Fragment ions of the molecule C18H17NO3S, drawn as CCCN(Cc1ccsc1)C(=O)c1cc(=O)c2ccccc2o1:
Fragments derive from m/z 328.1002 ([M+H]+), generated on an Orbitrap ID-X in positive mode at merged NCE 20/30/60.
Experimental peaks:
major: m/z 97.0103 [C5H5S+], 147.0436 [C9H7O2+], 328.0997 [C18H18NO3S+]
moderate: m/z 154.0681 [C8H12NS+], 159.0437, 244.0966 [C14H14NO3+]
minor: m/z 91.0538, 112.0211 [C5H6NS+], 121.0279, 131.0487 [C9H7O+], 229.0317
